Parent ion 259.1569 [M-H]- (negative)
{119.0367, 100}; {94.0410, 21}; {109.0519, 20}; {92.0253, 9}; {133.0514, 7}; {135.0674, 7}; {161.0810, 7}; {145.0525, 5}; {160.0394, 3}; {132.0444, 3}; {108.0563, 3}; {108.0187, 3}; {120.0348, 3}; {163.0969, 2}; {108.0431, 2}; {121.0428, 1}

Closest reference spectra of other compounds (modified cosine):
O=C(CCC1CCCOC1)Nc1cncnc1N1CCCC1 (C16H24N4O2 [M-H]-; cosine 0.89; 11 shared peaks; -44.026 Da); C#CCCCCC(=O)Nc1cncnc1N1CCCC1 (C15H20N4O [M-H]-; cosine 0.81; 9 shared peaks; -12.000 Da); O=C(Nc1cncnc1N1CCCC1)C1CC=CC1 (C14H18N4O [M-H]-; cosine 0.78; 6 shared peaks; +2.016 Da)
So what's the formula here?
C14H20N4O
Molecular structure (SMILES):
O=C(CC1CCC1)Nc1cncnc1N1CCCC1
Which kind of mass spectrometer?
Bruker timsTOF Pro 2
Energy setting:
60 eV
Collision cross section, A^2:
166.8
